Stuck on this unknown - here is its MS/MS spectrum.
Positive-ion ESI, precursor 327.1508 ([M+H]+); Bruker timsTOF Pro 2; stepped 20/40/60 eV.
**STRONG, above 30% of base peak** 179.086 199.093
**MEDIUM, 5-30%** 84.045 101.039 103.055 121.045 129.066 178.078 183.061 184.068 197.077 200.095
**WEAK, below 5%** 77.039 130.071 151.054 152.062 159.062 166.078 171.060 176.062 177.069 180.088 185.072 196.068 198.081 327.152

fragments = 199.093 C14H12F+, 178.078 C14H10+, 129.066 C5H9N2O2+
formula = C19H19FN2O2
smiles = O=C1CCC(C(=O)NC(Cc2ccccc2)c2ccccc2F)N1
